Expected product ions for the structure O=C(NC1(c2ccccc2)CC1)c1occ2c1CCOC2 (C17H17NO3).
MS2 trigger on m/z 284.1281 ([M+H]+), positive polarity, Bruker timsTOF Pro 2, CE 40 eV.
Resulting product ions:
Intense:
121.0287, 151.0394
Moderate:
93.0337
